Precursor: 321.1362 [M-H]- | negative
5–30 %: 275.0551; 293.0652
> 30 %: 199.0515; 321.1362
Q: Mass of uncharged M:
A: 322.1430
Q: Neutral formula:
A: C18H18N4O2
Q: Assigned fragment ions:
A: 199.0515 C11H7N2O2-
Q: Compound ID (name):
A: N-methyl-3-(4-oxo-3,4-dihydroquinazolin-2-yl)-N-[(pyridin-2-yl)methyl]propanamide
Q: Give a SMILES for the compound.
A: CN(Cc1ccccn1)C(=O)CCc1nc2ccccc2c(=O)[nH]1
Q: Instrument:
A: Orbitrap ID-X
Q: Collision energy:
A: NCE 20%
